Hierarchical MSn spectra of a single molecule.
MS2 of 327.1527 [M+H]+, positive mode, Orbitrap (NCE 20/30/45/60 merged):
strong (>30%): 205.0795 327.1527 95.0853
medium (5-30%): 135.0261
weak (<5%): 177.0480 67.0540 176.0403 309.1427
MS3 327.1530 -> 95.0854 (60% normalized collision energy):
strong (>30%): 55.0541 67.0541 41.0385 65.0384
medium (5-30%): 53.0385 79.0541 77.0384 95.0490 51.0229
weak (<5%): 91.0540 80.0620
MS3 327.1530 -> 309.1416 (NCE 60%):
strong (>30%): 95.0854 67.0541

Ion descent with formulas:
C19H23N2OS+ -(C12H12N2OS)-> C7H11+
C19H23N2OS+ -(H2O)-> C19H21N2S+
1. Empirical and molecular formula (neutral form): C19H22N2OS
2. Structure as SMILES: CCc1ccc(-c2csc(NC(=O)C3CC4CCC3C4)n2)cc1
